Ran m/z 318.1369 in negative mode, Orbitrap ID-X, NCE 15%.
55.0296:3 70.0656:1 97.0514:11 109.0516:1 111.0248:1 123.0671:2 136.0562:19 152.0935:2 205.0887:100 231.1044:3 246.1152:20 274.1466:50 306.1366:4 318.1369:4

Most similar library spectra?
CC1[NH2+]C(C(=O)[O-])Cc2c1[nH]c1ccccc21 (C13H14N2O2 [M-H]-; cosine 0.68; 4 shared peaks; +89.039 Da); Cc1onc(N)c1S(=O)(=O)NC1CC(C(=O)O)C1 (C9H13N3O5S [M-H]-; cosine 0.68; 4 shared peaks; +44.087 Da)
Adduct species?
[M-H]-
What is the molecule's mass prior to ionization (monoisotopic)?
319.1445
Suggest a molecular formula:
C15H18FN5O2
Output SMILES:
Cn1cnnc1N1CCN(C(C(=O)O)c2ccc(F)cc2)CC1
Title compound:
2-(4-fluorophenyl)-2-[4-(4-methyl-4H-1,2,4-triazol-3-yl)piperazin-1-yl]acetic acid
